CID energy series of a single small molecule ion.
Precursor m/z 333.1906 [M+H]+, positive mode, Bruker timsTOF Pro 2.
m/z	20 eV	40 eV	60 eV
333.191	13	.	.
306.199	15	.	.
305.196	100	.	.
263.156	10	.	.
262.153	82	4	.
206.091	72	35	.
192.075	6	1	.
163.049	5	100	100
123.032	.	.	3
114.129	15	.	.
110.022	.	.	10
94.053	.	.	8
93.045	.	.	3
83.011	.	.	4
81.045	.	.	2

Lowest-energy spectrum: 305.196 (C14H24F3N4+) on top. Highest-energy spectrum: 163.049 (C6H6F3N2+) on top.
Which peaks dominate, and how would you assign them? 305.196 C14H24F3N4+; 262.153 C12H19F3N3+; 206.091 C8H11F3N3+; 163.049 C6H6F3N2+; 114.129 C7H16N+
Elemental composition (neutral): C15H23F3N4O
Compound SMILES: CC(C)CC1C(=O)NCCCN1Cc1ccn(CC(F)(F)F)n1
